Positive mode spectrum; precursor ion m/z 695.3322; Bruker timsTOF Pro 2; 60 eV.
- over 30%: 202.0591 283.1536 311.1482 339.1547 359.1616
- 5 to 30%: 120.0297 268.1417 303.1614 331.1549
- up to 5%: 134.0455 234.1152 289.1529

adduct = [2M+Na]+
formula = C15H21FN6O2
precursor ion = C30H42F2N12NaO4+
smiles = Cc1nnc(Cn2nnc(C(=O)NCC3CCC(F)CC3)c2C)o1
